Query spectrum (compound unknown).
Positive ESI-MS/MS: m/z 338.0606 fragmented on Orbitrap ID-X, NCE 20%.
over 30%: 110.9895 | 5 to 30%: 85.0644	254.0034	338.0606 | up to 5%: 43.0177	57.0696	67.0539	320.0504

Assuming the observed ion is [M+H]+, M is 338.0606 - 1.0073 = 337.0533 Da.
Accurate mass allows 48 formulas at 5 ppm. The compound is C16H16ClNO3S (-1.8 ppm, 9 rings plus double bonds).
Diagnostic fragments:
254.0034 C11H9ClNO2S+, loss of C5H8O
110.9895 C5H3OS+, loss of C11H14ClNO2
85.0644 C5H9O+, loss of C11H8ClNO2S
67.0539 C5H7+, loss of C11H10ClNO3S
Give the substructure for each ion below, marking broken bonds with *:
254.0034 *Oc1ccc(Cl)cc1NC(=O)c1cccs1
110.9895 *C(=O)c1cccs1
85.0644 *CC1CCCO1
Taken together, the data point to O=C(Nc1cc(Cl)ccc1OCC1CCCO1)c1cccs1 (C16H16ClNO3S).
